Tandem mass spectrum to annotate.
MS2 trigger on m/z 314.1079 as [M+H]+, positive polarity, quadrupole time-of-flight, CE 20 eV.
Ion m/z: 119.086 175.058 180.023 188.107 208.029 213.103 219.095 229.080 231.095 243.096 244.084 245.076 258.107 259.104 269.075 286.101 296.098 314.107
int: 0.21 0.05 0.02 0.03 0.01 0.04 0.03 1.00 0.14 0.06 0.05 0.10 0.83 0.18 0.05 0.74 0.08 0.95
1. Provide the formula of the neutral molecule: C15H15N5OS
2. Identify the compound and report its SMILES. Cc1ccc(Cc2cnc(NC(=O)c3c[nH]nn3)s2)cc1C
